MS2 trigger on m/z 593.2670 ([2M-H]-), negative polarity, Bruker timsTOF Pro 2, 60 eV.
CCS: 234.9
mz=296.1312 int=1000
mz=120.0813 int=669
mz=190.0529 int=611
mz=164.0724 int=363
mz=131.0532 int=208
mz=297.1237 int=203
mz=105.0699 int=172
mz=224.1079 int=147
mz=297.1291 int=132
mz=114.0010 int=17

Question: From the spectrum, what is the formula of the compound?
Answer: C18H19NO3
Question: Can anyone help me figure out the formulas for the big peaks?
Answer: 296.1312 C18H18NO3-; 190.0529 C10H8NO3-; 164.0724 C9H10NO2-; 120.0813 C8H10N-; 105.0699 C8H9-
Question: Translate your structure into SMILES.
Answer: Cc1ccc(CC(=O)Nc2ccc(CCC(=O)O)cc2)cc1
